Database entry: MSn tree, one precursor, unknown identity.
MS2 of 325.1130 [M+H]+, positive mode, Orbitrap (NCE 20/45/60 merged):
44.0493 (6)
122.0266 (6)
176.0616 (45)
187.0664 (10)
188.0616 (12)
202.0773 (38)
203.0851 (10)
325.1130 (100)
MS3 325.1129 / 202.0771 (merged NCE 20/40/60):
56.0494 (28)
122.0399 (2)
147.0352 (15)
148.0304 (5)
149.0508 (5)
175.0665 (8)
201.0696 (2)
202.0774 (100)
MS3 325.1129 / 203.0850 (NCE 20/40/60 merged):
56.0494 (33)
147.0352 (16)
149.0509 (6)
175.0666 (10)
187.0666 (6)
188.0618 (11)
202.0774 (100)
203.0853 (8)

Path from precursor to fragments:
C14H18FN4O2S+, minus C3H9NO2S gives C11H9FN3+
{"formula": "C14H17FN4O2S", "smiles": "CN(CC1CN(c2ncnc3cc(F)ccc23)C1)S(C)(=O)=O"}
